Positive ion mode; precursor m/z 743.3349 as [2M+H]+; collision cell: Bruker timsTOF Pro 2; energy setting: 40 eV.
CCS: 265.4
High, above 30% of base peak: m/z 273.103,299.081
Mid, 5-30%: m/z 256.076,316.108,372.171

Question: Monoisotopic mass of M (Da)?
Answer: 371.1627
Question: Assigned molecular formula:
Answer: C15H25N5O4S
Question: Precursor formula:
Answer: C30H51N10O8S2+
